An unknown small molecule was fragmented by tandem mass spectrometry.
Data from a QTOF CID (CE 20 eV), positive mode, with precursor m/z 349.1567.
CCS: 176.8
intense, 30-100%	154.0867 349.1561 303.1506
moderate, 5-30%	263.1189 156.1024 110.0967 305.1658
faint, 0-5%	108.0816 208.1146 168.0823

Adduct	[M+H]+
Formula	C18H21FN2O4
Groups	carboxylic acid, amide, tertiary amine, benzene ring, pyrrolidine, aryl fluoride
Smiles	O=C(O)C1CCC(C(=O)N2CCOc3ccc(F)cc3C2)N1C1CC1
